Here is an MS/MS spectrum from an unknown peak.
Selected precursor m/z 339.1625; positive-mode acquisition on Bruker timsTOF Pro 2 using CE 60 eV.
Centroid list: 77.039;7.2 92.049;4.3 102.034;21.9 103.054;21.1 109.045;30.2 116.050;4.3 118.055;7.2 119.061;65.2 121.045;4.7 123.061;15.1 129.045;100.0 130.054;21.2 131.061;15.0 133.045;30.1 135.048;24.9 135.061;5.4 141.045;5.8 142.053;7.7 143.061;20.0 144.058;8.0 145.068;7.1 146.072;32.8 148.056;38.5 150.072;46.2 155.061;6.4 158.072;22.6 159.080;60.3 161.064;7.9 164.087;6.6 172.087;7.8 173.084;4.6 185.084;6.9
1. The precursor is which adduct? [M+H]+
2. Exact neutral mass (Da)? 338.1543
3. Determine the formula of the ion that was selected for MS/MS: C19H20FN4O+
4. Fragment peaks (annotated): 159.080 C11H11O+; 150.072 C9H9FN+; 129.045 C8H5N2+
5. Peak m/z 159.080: C11H11O+
6. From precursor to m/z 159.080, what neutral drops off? C8H9FN4
7. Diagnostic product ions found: 109.045 = fluorobenzyl
8. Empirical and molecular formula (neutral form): C19H19FN4O
9. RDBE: 12
10. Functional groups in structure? tertiary amine; aniline nitrogen; benzene ring; morpholine; pyrimidine; aryl fluoride
11. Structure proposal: Nc1nc(CN2CCOC(c3ccc(F)cc3)C2)nc2ccccc12
